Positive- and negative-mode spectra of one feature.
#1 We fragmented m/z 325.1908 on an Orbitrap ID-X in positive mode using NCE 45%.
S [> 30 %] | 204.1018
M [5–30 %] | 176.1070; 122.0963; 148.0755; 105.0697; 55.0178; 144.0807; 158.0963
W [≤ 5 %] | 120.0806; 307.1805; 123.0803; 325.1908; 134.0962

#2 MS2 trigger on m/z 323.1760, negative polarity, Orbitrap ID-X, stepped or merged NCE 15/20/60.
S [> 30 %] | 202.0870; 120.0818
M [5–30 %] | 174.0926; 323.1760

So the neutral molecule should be 324.1835 from 325.1908 as [M+H]+; 324.1833 from 323.1760 as [M-H]-.
- Best-fit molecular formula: C20H24N2O2
- Give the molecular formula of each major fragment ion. from the [M-H]- precursor, 202.0870 C12H12NO2-; 174.0926 C11H12NO-; 120.0818 C8H10N-
- Structure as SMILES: Cc1cc(C)cc(NC(=O)CCC(=O)Nc2cc(C)cc(C)c2)c1
